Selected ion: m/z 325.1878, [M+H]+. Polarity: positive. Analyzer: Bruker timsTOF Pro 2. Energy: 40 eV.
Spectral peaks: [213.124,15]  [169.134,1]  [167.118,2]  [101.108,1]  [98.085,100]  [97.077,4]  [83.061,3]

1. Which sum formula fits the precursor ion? C15H25N4O4+
2. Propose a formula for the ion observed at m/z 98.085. C5H10N2+
3. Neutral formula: C15H24N4O4
4. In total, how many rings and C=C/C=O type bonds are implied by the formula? 6
5. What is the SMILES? OC(=O)C1(N2CCN(Cc3nc(CCC)no3)CC2)CCOC1
